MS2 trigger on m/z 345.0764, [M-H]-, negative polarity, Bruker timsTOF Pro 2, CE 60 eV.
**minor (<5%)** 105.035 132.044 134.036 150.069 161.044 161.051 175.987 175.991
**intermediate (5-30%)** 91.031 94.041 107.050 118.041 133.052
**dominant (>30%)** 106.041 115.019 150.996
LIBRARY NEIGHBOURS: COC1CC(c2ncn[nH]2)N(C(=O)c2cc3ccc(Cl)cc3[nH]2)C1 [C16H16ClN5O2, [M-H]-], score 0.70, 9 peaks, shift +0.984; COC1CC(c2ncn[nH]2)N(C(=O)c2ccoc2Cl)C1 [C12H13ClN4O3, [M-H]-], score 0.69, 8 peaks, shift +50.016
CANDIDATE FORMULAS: C9H14F4N6O2S (+0.5 ppm), C9H21Cl2N6O2P (-1.1 ppm), C16H15ClN4O3 (+1.2 ppm), C17H10F4N4 (-1.4 ppm), C11H18ClF3N4OS (-1.5 ppm); 108 CHNOPSFCl formulas within 10 ppm
FORMULA: C16H15ClN4O3
PRECURSOR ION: C16H14ClN4O3-
SMILES: COC1CC(c2ncn[nH]2)N(C(=O)c2cc3cc(Cl)ccc3o2)C1
